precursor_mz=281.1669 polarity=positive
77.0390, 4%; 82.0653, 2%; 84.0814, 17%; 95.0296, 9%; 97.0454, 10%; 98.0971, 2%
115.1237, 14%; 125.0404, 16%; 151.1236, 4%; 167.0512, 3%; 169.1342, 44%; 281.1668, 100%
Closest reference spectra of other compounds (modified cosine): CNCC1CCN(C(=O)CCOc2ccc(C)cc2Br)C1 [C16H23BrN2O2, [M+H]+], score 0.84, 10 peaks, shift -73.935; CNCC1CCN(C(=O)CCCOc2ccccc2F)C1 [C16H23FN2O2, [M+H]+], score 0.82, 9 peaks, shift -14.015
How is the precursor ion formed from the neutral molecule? [M+H]+
Top-ranked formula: C15H21FN2O2
Fragment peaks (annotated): 169.1342 C9H17N2O+, 167.0512 C9H8FO2+, 125.0404 C7H6FO+, 115.1237 C6H15N2+, 97.0454 C6H6F+, 95.0296 C6H4F+, 84.0814 C5H10N+, 77.0390 C6H5+
Are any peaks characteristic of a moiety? 77.0390 = phenyl
Groups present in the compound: amide; secondary amine; benzene ring; pyrrolidine; aryl fluoride
Canonical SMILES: Fc1ccccc1OCCC(=O)N1CCC(CNC)C1
Which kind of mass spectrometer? Bruker timsTOF Pro 2
Which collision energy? stepped 20/40/60 eV
Collision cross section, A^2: 157.4
